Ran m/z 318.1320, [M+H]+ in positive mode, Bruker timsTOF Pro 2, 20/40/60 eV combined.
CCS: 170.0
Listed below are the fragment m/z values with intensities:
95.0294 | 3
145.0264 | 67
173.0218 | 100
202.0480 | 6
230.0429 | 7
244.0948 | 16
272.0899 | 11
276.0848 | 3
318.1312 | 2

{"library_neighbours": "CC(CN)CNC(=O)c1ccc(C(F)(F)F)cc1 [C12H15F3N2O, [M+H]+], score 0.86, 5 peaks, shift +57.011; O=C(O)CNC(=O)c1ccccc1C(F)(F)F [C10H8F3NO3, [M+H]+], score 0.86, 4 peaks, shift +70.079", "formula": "C15H18F3NO3", "fragments": "272.0899 C13H13F3NO2+; 244.0948 C12H13F3NO+; 230.0429 C10H7F3NO2+; 202.0480 C9H7F3NO+; 173.0218 C8H4F3O+; 145.0264 C7H4F3+", "smiles": "CCOC(=O)CN(C(=O)c1ccc(C(F)(F)F)cc1)C(C)C", "name": "ethyl 2-[N-(propan-2-yl)-1-[4-(trifluoromethyl)phenyl]formamido]acetate"}
